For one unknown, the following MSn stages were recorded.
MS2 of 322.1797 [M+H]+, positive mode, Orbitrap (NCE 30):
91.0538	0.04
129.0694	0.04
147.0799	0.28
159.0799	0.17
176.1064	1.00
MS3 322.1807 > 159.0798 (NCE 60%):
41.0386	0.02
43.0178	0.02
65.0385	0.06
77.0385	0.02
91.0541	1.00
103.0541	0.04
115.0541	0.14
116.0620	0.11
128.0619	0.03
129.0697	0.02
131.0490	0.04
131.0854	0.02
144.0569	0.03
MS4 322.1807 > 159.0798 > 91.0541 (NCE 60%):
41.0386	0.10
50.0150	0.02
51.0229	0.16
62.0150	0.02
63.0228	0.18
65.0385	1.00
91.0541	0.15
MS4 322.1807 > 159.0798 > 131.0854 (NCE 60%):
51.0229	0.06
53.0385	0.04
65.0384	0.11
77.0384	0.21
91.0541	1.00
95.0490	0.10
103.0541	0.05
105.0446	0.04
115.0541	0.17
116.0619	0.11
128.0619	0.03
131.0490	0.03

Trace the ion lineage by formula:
C21H24NO2+ -(C10H13NO)-> C11H11O+ -(C4H4O)-> C7H7+
C21H24NO2+ -(C10H13NO)-> C11H11O+ -(CO)-> C10H11+
Formula	C21H23NO2
Smiles	O=C(CCCc1ccccc1)NCCCc1cc2ccccc2o1
